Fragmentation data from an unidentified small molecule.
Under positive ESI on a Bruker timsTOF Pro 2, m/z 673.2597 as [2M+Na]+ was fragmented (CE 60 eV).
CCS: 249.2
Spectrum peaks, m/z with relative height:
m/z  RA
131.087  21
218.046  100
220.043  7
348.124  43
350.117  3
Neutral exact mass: 325.1348
Determine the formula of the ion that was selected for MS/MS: C32H46N2NaO8S2+
What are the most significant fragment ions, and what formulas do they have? 348.124 C16H23NNaO4S+, 218.046 C6H13NNaO4S+, 131.087 C10H11+
Which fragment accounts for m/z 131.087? C10H11+
Empirical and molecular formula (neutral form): C16H23NO4S
How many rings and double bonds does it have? 6
Groups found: ester, methoxy, sulfonamide, benzene ring
Name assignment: methyl 2,2-dimethyl-3-[(1,2,3,4-tetrahydronaphthalen-1-yl)sulfamoyl]propanoate
2D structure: COC(=O)C(C)(C)CS(=O)(=O)NC1CCCc2ccccc21
